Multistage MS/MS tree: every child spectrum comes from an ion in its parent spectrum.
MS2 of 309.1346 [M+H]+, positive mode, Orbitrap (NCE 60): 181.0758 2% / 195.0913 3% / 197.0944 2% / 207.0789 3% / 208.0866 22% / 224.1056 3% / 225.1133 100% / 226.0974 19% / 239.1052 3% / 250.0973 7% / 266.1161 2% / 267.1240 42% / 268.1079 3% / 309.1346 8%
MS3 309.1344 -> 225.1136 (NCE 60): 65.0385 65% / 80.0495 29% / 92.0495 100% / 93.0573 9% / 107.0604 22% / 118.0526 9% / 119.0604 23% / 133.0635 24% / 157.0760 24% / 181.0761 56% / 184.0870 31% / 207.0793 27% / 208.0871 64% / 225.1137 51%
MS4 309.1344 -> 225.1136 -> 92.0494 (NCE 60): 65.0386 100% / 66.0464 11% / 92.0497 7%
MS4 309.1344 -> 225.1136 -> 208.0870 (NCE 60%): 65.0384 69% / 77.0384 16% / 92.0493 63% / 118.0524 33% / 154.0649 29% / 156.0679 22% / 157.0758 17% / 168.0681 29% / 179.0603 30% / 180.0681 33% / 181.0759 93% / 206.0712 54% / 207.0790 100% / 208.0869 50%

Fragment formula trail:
C17H17N4O2+ -(C4H4O2)-> C13H13N4+ -(H3N)-> C13H10N3+
FORMULA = C17H16N4O2
SMILES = CC(=O)Nc1cc(NC(C)=O)cc(-c2nc3ccccc3[nH]2)c1
